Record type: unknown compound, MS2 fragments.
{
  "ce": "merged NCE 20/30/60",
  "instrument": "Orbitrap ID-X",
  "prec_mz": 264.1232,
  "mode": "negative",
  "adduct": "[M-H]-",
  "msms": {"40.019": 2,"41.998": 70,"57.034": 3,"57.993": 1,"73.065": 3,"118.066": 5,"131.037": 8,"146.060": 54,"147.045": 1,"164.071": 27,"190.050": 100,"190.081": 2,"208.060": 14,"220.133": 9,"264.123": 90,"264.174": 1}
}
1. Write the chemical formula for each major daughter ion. 220.133 C13H18NO2-, 208.060 C10H10NO4-, 190.050 C10H8NO3-, 164.071 C9H10NO2-, 146.060 C9H8NO-, 131.037 C8H5NO-, 118.066 C8H8N-, 41.998 CNO-
2. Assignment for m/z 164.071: C9H10NO2-
3. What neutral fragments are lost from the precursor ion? CO2 (carbon dioxide) to 220.133, C4H8 (butene) to 208.060, C5H8O2 (a Boc group, as isobutene + CO2) to 164.071
4. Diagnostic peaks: 41.998 = cyanate
5. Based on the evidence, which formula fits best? C14H19NO4
6. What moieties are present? carboxylic acid; carbamate; benzene ring
7. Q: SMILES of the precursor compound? CC(NC(=O)OC(C)(C)C)c1cccc(C(=O)O)c1
8. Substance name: (S)-3-(1-TERT-BUTOXYCARBONYLAMINO-ETHYL)-BENZOIC ACID
